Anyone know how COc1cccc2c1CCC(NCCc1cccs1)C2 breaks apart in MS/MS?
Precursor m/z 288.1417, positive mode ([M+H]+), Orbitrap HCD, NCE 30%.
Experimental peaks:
161.096:100.0 C11H13O+
111.026:13.5 C6H7S+
190.123:7.3 C12H16NO+
288.142:5.3 C17H22NOS+
128.053:3.0 C6H10NS+
